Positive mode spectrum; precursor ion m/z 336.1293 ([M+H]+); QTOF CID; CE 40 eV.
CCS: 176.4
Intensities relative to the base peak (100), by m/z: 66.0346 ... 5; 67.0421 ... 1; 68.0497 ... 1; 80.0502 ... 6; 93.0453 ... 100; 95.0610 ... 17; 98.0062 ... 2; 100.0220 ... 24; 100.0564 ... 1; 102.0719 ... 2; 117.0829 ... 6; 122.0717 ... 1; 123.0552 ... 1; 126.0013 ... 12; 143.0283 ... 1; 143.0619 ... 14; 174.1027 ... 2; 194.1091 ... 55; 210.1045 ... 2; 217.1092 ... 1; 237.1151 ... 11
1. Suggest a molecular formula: C15H18FN5OS
2. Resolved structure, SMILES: O=C(NCC1CC(F)CN1Cc1cncnc1)Nc1ccsc1
3. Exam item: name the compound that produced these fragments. 3-{[(2S,4S)-4-fluoro-1-[(pyrimidin-5-yl)methyl]pyrrolidin-2-yl]methyl}-1-(thiophen-3-yl)urea
